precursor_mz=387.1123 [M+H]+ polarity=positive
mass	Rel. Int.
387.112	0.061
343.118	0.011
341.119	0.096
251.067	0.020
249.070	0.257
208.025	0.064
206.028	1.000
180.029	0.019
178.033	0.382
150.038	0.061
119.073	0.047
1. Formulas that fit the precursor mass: C18H18N4O4S (+0.4 ppm), C15H25ClFO6P (-2.9 ppm), C18H21ClF2N2OS (+4.9 ppm); 161 CHNOPSFCl formulas within 10 ppm
2. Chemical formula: C18H18N4O4S
3. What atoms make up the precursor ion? C18H19N4O4S+
4. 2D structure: O=C(CN1C(=O)CSc2ccccc21)NCCNc1ccccc1[N+](=O)[O-]
5. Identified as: N-{2-[(2-nitrophenyl)amino]ethyl}-2-(3-oxo-3,4-dihydro-2H-1,4-benzothiazin-4-yl)acetamide
6. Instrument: Bruker timsTOF Pro 2
7. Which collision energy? 20 eV
8. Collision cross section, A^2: 186.6
